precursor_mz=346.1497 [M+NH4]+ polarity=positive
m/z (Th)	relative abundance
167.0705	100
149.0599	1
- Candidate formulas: C15H20O8 (+0.2 ppm), C17H17FN4S (+0.2 ppm), C16H24O3S2 (-2.5 ppm), C16H21FO4S (+4.3 ppm); 31 CHNOPSFCl formulas within 5 ppm
- Which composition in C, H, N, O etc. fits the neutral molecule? C15H20O8
- Assign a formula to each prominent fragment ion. 167.0705 C9H11O3+
- Identify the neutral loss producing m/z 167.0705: C6H13NO5
- How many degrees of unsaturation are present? 6
- Known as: 1-(4-hydroxyphenyl)-3-[(2R,3R,4S,5S,6R)-3,4,5-trihydroxy-6-(hydroxymethyl)oxan-2-yl]oxypropan-1-one
- Proposed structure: O=C(CCOC1OC(CO)C(O)C(O)C1O)c1ccc(O)cc1
- Natural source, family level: Pinaceae
- Which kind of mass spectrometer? Orbitrap ID-X
- Energy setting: NCE 15
